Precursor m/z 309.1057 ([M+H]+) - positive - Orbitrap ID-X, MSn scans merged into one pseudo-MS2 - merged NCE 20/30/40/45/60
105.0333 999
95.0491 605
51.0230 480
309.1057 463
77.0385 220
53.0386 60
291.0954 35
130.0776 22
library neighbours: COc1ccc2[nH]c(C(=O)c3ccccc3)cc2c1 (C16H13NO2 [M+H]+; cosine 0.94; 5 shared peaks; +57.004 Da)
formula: C18H16N2OS
precursor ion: C18H17N2OS+
fragments: 291.0954 C18H15N2S+; 105.0333 C7H5O+; 77.0385 C6H5+
neutral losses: H2O (water) to 291.0954
groups: amide, benzene ring, thiazole
name: INH1
smiles: Cc1ccc(-c2csc(NC(=O)c3ccccc3)n2)c(C)c1
